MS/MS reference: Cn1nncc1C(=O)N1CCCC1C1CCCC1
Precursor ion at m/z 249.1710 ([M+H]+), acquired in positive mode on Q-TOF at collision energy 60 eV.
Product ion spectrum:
strong (>30%): 77.0402 79.0556 81.0711
medium (5-30%): 91.0549 93.0710 95.0866 96.0817 122.0970
Collision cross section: 161.5
